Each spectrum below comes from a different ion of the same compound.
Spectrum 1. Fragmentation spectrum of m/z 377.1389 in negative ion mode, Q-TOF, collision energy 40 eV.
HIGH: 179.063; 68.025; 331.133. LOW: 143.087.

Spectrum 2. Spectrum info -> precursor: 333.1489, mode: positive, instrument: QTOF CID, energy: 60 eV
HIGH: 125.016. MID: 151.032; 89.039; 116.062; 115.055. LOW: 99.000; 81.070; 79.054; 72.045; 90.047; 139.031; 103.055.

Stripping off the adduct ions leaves 332.1407 from 377.1389 as [M+HCOO]-; 332.1416 from 333.1489 as [M+H]+.
1. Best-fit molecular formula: C17H21ClN4O
2. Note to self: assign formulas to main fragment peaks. from the [M+HCOO]- precursor, 331.133 C17H20ClN4O-, 179.063 C11H12Cl-, 143.087 C11H11-, 68.025 C2H2N3-
3. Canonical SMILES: O=C(CCn1cncn1)NCC1(c2cccc(Cl)c2)CCCC1
